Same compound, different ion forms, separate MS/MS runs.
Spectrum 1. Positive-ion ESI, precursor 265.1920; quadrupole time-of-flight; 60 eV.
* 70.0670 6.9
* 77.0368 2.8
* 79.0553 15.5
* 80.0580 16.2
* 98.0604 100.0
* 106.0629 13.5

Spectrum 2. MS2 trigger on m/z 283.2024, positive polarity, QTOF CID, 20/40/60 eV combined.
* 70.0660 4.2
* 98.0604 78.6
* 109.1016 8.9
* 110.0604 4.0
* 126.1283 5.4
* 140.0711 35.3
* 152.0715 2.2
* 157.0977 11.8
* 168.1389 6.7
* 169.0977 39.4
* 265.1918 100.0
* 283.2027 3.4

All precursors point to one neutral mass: 282.1953 from 265.1920 as [M+H-H2O]+, 282.1951 from 283.2024 as [M+H]+.
Give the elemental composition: C15H26N2O3. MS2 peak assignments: from the [M+H]+ precursor, 265.1918 C15H25N2O2+; 169.0977 C8H13N2O2+; 157.0977 C7H13N2O2+; 140.0711 C7H10NO2+; 98.0604 C5H8NO+. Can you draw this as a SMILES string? C1CCC(C)(C)C1(O)CNC(=O)CC1CCCC(=O)N1. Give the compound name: N-[(1-hydroxy-2,2-dimethylcyclopentyl)methyl]-2-(6-oxopiperidin-2-yl)acetamide.
